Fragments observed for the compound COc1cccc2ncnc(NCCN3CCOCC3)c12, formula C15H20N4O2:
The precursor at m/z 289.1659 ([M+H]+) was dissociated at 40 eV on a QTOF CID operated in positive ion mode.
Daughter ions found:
strong (>30%): 114.0918 187.0747
medium (5-30%): 70.0652 84.0806 186.0666 202.0980
weak (<5%): 86.0968 100.0758 159.0794 161.0712 174.0692
